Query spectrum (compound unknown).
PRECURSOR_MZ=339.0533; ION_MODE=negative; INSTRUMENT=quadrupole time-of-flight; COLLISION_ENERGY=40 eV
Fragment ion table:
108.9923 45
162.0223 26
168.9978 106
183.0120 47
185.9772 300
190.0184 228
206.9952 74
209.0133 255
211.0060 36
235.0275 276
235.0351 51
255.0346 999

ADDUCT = [M-H]-
FORMULA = C13H13ClF4N2O2
SMILES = O=C(CC(F)(F)F)Nc1ccc(Cl)c(F)c1N1CCOCC1
